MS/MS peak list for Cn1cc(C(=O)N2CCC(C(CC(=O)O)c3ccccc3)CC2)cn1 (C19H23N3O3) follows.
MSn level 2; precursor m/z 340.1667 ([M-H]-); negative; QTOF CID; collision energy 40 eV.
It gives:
- 165.1034 | 100
- 269.1664 | 45
- 81.0479 | 10
- 296.1802 | 7
- 176.0845 | 5
- 93.0075 | 2
- 159.1165 | 2
